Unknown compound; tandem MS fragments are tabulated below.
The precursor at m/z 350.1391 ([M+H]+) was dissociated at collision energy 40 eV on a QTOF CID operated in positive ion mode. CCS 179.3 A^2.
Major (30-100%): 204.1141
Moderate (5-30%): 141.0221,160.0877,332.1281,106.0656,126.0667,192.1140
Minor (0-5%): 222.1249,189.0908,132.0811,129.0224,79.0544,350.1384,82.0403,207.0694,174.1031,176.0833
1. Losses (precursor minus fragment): H2O (water) to 332.1281
2. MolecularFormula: C16H20ClN5O2
3. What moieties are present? alcohol, pyridine, aryl chloride
4. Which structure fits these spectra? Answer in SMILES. OC1CC(c2nnc3n2CCOC3)CC1CNc1ncccc1Cl
